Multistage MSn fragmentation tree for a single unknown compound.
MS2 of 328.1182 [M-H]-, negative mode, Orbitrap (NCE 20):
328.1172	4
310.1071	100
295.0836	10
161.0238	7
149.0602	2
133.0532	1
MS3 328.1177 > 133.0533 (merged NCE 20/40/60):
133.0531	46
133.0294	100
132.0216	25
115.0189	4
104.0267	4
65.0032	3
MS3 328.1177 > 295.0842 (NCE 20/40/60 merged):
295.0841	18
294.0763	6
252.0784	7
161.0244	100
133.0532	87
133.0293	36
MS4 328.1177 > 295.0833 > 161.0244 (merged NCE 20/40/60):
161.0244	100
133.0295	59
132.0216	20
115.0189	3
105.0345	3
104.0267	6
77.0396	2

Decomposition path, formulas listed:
C18H18NO5- -(C10H11O4)-> C8H7NO-
C18H18NO5- -(CH5O)-> C17H13NO4- -(C8H8NO)-> C9H5O3-
{"formula": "C18H19NO5", "smiles": "COc1cc(C=CC(=O)NCC(O)c2ccc(O)cc2)ccc1O", "name": "N-Feruloyloctopamine"}
